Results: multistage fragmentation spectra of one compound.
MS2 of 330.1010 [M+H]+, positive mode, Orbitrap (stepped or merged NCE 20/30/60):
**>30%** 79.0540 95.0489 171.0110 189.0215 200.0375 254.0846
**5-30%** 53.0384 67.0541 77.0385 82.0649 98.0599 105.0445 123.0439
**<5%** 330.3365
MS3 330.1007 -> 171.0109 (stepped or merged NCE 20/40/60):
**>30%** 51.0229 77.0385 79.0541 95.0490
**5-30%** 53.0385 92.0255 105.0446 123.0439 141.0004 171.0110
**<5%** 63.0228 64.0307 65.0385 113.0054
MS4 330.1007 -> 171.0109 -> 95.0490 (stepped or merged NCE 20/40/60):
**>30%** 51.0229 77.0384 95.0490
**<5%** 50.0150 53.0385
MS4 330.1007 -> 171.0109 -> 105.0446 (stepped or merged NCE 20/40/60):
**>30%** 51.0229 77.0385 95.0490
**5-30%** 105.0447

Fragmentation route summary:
C14H20NO6S+ -(C7H13NO3)-> C7H7O3S+ -(CO2S)-> C6H7O+
1. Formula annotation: C14H19NO6S
2. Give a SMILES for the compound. S(=O)(=O)(c1ccccc1OC)N1CCC(OCC(=O)O)CC1
